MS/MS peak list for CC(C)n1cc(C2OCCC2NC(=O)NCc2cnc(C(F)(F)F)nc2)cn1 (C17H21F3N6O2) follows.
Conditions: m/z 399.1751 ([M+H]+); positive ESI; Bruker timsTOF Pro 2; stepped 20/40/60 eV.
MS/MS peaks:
- 80.051 = 6
- 81.046 = 10
- 86.061 = 10
- 92.050 = 5
- 95.061 = 12
- 107.061 = 11
- 109.077 = 12
- 119.061 = 13
- 124.088 = 18
- 136.088 = 34
- 137.072 = 8
- 154.098 = 30
- 166.135 = 8
- 178.135 = 13
- 179.121 = 7
- 196.145 = 66
- 289.091 = 28
- 399.176 = 100
CCS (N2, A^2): 181.1
